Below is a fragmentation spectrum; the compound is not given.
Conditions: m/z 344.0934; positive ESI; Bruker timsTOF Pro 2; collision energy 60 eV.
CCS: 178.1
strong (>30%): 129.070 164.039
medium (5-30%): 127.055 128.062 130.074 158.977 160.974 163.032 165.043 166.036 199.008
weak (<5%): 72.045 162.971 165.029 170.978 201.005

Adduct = [M+H]+
Formula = C15H19Cl2N3O2
Smiles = CN(C)C(=O)CNC(=O)N1CCCC1c1ccc(Cl)c(Cl)c1
